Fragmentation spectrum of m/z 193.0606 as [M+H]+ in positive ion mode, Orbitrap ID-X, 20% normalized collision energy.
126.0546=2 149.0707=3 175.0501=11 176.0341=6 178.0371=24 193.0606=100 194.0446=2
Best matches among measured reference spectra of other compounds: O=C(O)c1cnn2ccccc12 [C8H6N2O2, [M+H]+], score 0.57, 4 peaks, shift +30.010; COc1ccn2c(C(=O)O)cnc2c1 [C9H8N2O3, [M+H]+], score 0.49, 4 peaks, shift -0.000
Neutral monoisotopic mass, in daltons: 192.0535
Molecular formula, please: C9H8N2O3
Annotate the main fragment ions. 178.0371 C8H6N2O3+; 176.0341 C9H6NO3+; 175.0501 C9H7N2O2+; 149.0707 C8H9N2O+
Neutral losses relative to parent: CH3 (a methyl radical) to 178.0371, H3N (ammonia) to 176.0341, H2O (water) to 175.0501, CO2 (carbon dioxide) to 149.0707
Anyone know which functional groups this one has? carboxylic acid, methoxy, pyridine, pyrazole
Annotated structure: COc1cccc2c(C(=O)O)cnn12
